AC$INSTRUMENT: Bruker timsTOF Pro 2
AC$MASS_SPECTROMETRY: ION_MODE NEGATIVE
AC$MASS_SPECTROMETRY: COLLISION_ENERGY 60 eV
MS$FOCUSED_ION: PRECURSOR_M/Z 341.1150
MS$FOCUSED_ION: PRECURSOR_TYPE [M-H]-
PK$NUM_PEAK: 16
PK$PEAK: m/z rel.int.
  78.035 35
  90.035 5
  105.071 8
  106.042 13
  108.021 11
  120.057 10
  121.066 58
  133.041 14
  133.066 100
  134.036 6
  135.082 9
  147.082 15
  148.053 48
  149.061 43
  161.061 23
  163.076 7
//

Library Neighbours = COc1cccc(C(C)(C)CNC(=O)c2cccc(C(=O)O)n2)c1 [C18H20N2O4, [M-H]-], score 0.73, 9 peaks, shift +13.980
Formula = C18H18N2O5
Precursor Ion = C18H17N2O5-
Fragments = 161.061 C10H9O2-; 149.061 C9H9O2-; 148.053 C9H8O2-; 147.082 C10H11O-; 133.066 C9H9O-; 133.041 C7H5N2O-; 121.066 C8H9O-; 78.035 C5H4N-
Rdbe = 11
Smiles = CC(C)(CNC(=O)c1cccc(C(=O)O)n1)c1ccc2c(c1)OCO2
